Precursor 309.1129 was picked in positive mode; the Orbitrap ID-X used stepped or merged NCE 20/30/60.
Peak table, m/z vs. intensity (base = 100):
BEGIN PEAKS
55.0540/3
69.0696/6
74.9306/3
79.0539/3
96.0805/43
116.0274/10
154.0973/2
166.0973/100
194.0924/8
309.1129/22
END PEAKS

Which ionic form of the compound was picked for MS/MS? [M+H]+. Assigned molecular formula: C12H16N6O2S. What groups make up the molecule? amide. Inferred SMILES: Cc1nnc(NC(=O)Cn2nc3n(c2=O)CCCCC3)s1.
